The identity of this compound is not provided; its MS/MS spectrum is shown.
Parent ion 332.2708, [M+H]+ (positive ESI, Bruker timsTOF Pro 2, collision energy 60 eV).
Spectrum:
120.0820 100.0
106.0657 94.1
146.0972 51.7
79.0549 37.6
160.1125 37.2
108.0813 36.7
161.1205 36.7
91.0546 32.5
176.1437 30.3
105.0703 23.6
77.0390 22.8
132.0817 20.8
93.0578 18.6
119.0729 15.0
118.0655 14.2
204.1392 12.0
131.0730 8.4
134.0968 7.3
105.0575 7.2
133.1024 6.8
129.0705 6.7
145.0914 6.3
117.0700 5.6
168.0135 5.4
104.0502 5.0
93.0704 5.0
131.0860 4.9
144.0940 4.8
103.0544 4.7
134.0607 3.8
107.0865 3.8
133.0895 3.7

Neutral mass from [M+H]+: 332.2708 - 1.0073 = 331.2635 Da.
Mass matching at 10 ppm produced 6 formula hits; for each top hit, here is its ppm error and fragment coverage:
C17H34FN3O2 +0.1 ppm, 18%
C20H33N3O +3.5 ppm, 98%
C13H30FN9 +8.2 ppm, 28%
Note: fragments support C20H33N3O best. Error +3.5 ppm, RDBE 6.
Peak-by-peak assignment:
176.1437 C12H18N+, loss of C8H16N2O
161.1205 C11H15N+, loss of C9H19N2O
160.1125 C11H14N+, loss of C9H20N2O
146.0972 C10H12N+, loss of C10H22N2O
120.0820 C8H10N+, loss of C12H24N2O
108.0813 C7H10N+, loss of C13H24N2O
106.0657 C7H8N+, loss of C13H26N2O
91.0546 C7H7+, loss of C13H27N3O
79.0549 C6H7+, loss of C14H27N3O
Fragment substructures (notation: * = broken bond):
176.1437 *c1cccc(NCC(C)(C)C)c1C
120.0820 *CNc1cccc(*)c1C
108.0813 *Nc1cccc(*)c1C
106.0657 *Nc1cccc(*)c1C
The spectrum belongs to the C20H33N3O compound CC(C)(C)CNc1cccc(C(=O)N2CCC(CN(C)C)C2)c1C.
